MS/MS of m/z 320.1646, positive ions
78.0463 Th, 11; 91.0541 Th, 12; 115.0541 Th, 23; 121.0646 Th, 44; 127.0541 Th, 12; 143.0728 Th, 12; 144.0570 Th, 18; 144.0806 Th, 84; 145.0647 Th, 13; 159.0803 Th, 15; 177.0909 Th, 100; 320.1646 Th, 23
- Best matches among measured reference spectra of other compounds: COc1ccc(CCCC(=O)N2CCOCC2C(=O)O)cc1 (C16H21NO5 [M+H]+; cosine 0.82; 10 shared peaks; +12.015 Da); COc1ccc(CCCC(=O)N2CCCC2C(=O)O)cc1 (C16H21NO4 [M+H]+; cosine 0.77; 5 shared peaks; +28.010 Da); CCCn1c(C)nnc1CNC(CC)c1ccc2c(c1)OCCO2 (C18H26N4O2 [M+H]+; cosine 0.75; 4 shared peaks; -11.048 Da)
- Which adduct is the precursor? [M+H]+
- Possible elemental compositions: C21H21NO2 (+0.3 ppm), C13H23ClFN5O (-0.6 ppm), C14H21N7S (-1.9 ppm), C9H24F2N5O3P (-3.6 ppm); 15 CHNOPSFCl formulas within 5 ppm
- Which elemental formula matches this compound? C21H21NO2
- Major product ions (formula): 177.0909 C11H13O2+, 159.0803 C11H11O+, 145.0647 C10H9O+, 144.0806 C10H10N+, 144.0570 C10H8O+, 121.0646 C8H9O+, 115.0541 C9H7+, 91.0541 C7H7+
- DBE: 12
- Structure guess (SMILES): COc1ccc(CCCC(=O)Nc2ccc3ccccc3c2)cc1
- Which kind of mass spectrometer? Orbitrap ID-X, MSn scans merged into one pseudo-MS2
- Energy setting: stepped or merged NCE 20/30/40/60
